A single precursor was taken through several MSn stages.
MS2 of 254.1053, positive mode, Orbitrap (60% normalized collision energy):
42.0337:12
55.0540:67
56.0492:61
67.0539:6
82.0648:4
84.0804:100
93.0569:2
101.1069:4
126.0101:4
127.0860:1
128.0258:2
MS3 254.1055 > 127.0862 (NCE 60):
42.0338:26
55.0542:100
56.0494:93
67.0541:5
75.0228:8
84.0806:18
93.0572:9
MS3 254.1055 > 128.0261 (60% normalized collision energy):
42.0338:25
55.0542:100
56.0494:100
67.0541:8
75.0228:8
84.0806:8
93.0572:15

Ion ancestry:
C12H17ClN3O+ -(C6H6ClN)-> C6H11N2O+
C12H17ClN3O+ -(C6H10N2O)-> C6H7ClN+
Q: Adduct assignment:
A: [M+H]+
Q: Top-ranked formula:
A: C12H16ClN3O
Q: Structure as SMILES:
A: O=C(Nc1cccc(Cl)c1)NC1CCNCC1
